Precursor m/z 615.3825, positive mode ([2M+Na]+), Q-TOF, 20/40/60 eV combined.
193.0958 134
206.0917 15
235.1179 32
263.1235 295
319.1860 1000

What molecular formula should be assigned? C13H24N6O2
Top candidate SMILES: COCC1(C(N)=O)CCCN1Cc1nnnn1C(C)(C)C
